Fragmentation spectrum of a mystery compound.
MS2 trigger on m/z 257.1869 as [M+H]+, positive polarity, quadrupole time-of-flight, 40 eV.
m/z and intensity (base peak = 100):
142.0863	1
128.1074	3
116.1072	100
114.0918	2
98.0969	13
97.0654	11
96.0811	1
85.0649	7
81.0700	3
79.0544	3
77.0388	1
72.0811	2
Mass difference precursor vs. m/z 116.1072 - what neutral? C7H11NO2. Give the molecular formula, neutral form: C13H24N2O3. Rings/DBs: 3. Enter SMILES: CC1(C)CN(C(=O)C2(CN)CCOCC2)CCO1.
